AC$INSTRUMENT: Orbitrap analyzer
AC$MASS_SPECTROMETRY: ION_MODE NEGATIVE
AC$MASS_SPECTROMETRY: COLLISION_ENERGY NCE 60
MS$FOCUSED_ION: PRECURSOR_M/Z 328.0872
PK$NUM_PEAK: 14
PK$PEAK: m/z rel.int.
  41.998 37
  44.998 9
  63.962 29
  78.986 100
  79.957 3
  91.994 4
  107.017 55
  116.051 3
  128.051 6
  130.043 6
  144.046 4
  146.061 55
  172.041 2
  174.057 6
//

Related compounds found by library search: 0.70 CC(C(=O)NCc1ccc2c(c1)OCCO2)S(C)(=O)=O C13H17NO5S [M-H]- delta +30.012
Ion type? [M+HCOO]-
Monoisotopic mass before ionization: 283.0878
Q: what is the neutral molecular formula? C13H17NO4S
Annotate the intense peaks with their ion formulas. 174.057 C10H8NO2-, 146.061 C9H8NO-, 130.043 C9H6O-, 128.051 C9H6N-, 107.017 C3H7O2S-, 78.986 CH3O2S-, 63.962 O2S-, 41.998 CNO-
Diagnostic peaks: 41.998 = cyanate
Structure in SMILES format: CC(C(=O)NC1c2ccccc2CC1O)S(C)(=O)=O
Known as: N-[(1S,2R)-2-hydroxy-2,3-dihydro-1H-inden-1-yl]-2-methanesulfonylpropanamide
